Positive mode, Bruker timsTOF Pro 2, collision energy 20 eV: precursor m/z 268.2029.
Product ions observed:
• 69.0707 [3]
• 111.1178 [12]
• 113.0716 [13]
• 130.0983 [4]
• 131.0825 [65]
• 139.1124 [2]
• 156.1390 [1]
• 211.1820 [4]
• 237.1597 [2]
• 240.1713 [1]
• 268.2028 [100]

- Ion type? [M+H]+
- Neutral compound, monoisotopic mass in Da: 267.1947
- Precursor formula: C14H26N3O2+
- Give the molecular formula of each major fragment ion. 130.0983 C5H12N3O+; 113.0716 C5H9N2O+; 111.1178 C8H15+
- Interpret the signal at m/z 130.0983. C5H12N3O+
- Fragment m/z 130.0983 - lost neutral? C9H14O
- Neutral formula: C14H25N3O2
- How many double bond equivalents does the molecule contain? 4
- What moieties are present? amide, urea
- What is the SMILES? CNC(=O)NC1CN(C(=O)C2(CC(C)C)CCC2)C1
